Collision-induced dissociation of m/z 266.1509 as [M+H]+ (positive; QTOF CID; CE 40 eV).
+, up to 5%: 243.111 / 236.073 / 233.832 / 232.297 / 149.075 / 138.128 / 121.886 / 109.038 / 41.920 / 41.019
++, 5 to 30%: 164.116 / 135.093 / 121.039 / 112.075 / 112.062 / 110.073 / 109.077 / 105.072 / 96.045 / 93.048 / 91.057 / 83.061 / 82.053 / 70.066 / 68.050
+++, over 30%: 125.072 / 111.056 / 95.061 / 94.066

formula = C13H19N3O3
smiles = COC(C(=O)N1CCC2CC2(O)C1)c1cnn(C)c1
